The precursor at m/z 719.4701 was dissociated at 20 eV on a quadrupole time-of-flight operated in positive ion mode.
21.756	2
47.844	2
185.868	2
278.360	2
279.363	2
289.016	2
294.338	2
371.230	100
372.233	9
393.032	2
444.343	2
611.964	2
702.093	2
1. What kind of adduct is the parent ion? [2M+Na]+
2. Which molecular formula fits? C20H32N2O3
3. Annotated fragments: 371.230 C20H32N2NaO3+
